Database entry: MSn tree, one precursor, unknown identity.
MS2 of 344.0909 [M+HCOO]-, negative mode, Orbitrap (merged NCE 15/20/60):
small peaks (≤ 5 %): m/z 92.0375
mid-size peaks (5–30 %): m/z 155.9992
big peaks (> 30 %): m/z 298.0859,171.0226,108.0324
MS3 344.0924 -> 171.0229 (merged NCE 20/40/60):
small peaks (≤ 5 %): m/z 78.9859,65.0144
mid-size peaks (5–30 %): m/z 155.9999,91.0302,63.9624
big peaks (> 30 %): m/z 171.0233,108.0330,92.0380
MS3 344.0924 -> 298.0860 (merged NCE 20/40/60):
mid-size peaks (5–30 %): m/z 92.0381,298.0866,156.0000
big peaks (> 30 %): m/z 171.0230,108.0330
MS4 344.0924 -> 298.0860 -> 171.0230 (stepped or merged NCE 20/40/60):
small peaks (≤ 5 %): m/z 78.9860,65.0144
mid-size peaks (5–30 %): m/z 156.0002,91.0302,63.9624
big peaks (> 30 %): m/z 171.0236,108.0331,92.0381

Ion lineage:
C13H18N3O6S- -(C7H11NO4)-> C6H7N2O2S-
C13H18N3O6S- -(CH2O2)-> C12H16N3O4S- -(C6H9NO2)-> C6H7N2O2S-
formula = C12H17N3O4S
name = 3-(6-methanesulfonylpyridin-3-yl)-1-(oxan-4-yl)urea
smiles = CS(=O)(=O)c1ccc(NC(=O)NC2CCOCC2)cn1
